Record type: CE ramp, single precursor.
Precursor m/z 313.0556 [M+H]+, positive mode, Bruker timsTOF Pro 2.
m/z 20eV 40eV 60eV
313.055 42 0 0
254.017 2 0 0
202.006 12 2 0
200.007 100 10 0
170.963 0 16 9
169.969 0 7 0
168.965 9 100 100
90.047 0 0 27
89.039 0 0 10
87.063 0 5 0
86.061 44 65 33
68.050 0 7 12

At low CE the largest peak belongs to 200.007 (C8H11BrN+); by high CE, 168.965 (C7H6Br+) is largest.
1. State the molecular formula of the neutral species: C13H17BrN2O2
2. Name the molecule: N-[(2-bromophenyl)methyl]-4-hydroxy-N-methylpyrrolidine-2-carboxamide
3. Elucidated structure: CN(Cc1ccccc1Br)C(=O)C1CC(O)CN1
